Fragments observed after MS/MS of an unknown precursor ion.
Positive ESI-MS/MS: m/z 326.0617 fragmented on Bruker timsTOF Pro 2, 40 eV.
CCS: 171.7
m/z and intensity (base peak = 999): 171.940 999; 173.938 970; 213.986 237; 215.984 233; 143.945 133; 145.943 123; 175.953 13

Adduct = [M+H]+
Precursor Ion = C12H17BrN5O+
Formula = C12H16BrN5O
Rdbe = 7
Smiles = CCc1n[nH]c(NC(=O)c2cc(Br)cn2C(C)C)n1
